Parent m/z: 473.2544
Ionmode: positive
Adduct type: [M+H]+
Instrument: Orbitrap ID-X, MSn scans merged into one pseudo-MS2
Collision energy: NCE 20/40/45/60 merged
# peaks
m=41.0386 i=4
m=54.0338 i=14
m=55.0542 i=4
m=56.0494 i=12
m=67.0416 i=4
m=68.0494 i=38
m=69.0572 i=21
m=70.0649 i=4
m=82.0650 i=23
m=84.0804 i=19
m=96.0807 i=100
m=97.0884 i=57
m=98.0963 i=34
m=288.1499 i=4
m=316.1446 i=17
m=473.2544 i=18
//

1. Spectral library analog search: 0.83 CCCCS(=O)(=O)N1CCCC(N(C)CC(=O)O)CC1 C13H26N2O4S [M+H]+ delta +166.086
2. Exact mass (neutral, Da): 472.2474
3. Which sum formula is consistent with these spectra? C28H32N4O3
4. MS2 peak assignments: 97.0884 C6H11N+, 96.0807 C6H10N+, 68.0494 C4H6N+
5. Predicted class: Phenol ethers
6. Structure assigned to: Pacritinib
7. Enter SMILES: C1=CCOCc2cccc(c2)-c2ccnc(n2)Nc2ccc(OCCN3CCCC3)c(c2)COC1
